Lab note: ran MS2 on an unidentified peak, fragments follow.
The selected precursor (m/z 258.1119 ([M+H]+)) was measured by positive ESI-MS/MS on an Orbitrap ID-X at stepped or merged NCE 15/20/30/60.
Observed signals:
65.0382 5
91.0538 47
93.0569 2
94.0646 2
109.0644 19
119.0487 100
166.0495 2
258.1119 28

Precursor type [M+H]+; M(neutral) = 258.1119 - 1.0073 = 257.1046 Da.
Note: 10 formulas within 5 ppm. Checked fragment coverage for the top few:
C10H16ClN5O +1.1 ppm, 99%
C15H15NO3 -2.2 ppm, 100%
C8H15N7OS -4.9 ppm, 100%
Fragment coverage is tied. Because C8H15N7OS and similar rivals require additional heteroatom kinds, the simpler C15H15NO3 is chosen (-2.2 ppm; RDBE 9).
Annotated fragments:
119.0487 C8H7O+, loss of C7H9NO2
91.0538 C7H7+, loss of C8H9NO3
65.0382 C5H5+, loss of C10H11NO3
For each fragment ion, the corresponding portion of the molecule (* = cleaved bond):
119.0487 *C(=O)c1ccc(C)cc1
91.0538 *c1ccc(C)cc1
The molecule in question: tolmetin (C15H15NO3), SMILES Cc1ccc(C(=O)c2ccc(CC(=O)O)n2C)cc1.
What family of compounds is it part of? Organic oxygen compounds > Organooxygen compounds > Carbonyl compounds
